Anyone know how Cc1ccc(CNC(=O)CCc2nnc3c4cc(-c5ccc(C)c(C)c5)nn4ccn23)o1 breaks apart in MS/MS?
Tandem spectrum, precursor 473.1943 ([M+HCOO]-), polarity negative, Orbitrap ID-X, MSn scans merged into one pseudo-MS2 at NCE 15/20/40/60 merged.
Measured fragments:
<peaks>
44.9976	326
68.0503	154 C4H6N-
110.0607	999 C6H8NO-
196.0871	149
262.1085	411
316.1189	132 C18H14N5O-
427.1861	198
</peaks>
